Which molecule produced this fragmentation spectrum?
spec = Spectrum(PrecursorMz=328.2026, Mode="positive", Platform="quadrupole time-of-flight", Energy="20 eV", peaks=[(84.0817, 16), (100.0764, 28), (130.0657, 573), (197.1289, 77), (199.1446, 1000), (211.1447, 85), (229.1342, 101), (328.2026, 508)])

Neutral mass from [M+H]+: 328.2026 - 1.0073 = 327.1953 Da.
Within 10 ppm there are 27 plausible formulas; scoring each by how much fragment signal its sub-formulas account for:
C12H25N9S -0.1 ppm, 93%
C19H25N3O2 +2.0 ppm, 100%
C9H23F2N9O2 +3.2 ppm, 70%
C12H22FN9O +6.7 ppm, 100%
C17H24F3N3 +9.4 ppm, 93%
Tied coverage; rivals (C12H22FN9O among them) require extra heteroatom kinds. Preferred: C19H25N3O2, +2.0 ppm, RDBE 9.
My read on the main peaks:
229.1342 C14H17N2O+, loss of C5H9NO
211.1447 C11H19N2O2+, loss of C8H7N
199.1446 C10H19N2O2+, loss of C9H7N
197.1289 C10H17N2O2+, loss of C9H9N
130.0657 C9H8N+, loss of C10H18N2O2
Structural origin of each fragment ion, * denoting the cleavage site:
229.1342 *C1CC(OC)CN1Cc1cccc2cc[nH]c12
211.1447 *CN1CC(OC)CC1C(=O)N1CCCC1
199.1446 *N1CC(OC)CC1C(=O)N1CCCC1
197.1289 *N1CC(OC)CC1C(=O)N1CCCC1
Hit: 7-{[(2S,4S)-4-methoxy-2-(pyrrolidine-1-carbonyl)pyrrolidin-1-yl]methyl}-1H-indole, C19H25N3O2, COC1CC(C(=O)N2CCCC2)N(Cc2cccc3cc[nH]c23)C1
Any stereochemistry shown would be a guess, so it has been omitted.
